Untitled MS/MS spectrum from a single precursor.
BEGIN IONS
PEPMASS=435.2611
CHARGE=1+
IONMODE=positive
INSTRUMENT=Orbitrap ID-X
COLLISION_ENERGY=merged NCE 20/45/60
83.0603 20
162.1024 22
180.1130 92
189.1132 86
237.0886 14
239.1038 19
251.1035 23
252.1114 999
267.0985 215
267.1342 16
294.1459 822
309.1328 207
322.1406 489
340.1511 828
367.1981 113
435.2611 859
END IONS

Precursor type [M+H]+; M(neutral) = 435.2611 - 1.0073 = 434.2538 Da.
At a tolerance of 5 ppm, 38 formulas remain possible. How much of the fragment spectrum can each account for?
C19H35FN4O6 -0.6 ppm, 71%
C23H30N8O -1.0 ppm, 78%
C25H33F3N2O -1.6 ppm, 74%
C21H39ClN2O5 -2.1 ppm, 74%
The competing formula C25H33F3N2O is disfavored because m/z 189.1132, explained by C23H30N8O as C10H13N4+, is not a subformula ion of it.
Since C23H30N8O explains more fragment intensity than any rival, it was chosen (-1.0 ppm, RDBE 13).
Top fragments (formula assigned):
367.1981 C18H23N8O+, loss of C5H8
322.1406 C16H16N7O+, loss of C7H15N
309.1328 C15H15N7O+, loss of C8H16N
294.1459 C15H16N7+, loss of C8H15NO
189.1132 C10H13N4+, loss of C13H18N4O
The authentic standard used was Ribociclib, C23H30N8O, SMILES CN(C)C(=O)c1cc2cnc(Nc3ccc(N4CCNCC4)cn3)nc2n1C1CCCC1.
Class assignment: Diazinanes / Piperazines
